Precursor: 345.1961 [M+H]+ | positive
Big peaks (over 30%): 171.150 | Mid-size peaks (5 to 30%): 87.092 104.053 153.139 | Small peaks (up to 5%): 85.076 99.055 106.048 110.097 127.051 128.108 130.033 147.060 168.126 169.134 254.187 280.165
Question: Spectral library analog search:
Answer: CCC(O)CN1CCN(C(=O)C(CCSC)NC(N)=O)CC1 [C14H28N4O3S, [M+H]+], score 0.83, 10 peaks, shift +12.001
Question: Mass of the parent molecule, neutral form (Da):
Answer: 344.1882
Question: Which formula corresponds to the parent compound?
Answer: C15H28N4O3S
Question: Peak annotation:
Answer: 254.187 C13H24N3O2+, 171.150 C9H19N2O+, 153.139 C9H17N2+, 104.053 C4H10NS+, 87.092 C4H11N2+
Question: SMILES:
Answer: CSCCC(NC(N)=O)C(=O)N1CCN(C2CCCC2O)CC1
Question: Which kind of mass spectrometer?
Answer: Bruker timsTOF Pro 2
Question: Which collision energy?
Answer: 40 eV
Question: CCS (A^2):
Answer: 178.8
